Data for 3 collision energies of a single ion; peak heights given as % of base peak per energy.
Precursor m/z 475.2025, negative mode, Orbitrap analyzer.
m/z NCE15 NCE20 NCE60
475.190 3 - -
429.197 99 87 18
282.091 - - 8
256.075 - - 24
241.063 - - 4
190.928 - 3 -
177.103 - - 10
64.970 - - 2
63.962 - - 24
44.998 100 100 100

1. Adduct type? [M+HCOO]-
2. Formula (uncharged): C22H30N4O3S
3. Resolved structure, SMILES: CCN1CCCn2cc(S(=O)(=O)NC3CCN(Cc4ccccc4)CC3)cc2C1=O
4. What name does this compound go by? N-(1-BENZYLPIPERIDIN-4-YL)-2-ETHYL-1-OXO-1H,2H,3H,4H,5H-PYRROLO[1,2-A][1,4]DIAZEPINE-8-SULFONAMIDE
